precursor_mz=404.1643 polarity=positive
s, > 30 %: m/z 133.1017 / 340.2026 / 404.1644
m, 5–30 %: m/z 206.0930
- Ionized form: [M+H]+
- What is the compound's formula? C20H25N3O4S
- Which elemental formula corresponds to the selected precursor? C20H26N3O4S+
- Propose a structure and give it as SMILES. Cc1cc(C)c(C)c(S(=O)(=O)N2CCN(C(=O)c3cc[nH]c(=O)c3)CC2)c1C
- Instrument: Bruker timsTOF Pro 2
- Which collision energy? 20 eV
- CCS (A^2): 198.5
